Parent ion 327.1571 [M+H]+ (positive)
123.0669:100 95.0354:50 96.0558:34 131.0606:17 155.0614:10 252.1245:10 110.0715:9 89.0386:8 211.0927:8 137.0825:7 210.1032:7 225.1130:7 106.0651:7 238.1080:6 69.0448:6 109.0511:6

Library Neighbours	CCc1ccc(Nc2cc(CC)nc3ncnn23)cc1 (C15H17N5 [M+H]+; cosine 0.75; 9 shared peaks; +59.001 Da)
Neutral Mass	326.1491
Formula	C16H18N6O2
Fragments	252.1245 C14H14N5+; 238.1080 C13H12N5+; 131.0606 C8H7N2+; 106.0651 C7H8N+; 89.0386 C7H5+
Smiles	CCc1cc(Nc2ccc(CNC(=O)OC)cc2)n2ncnc2n1
Instrument	Bruker timsTOF Pro 2
Collision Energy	60 eV
Ccs	184.7
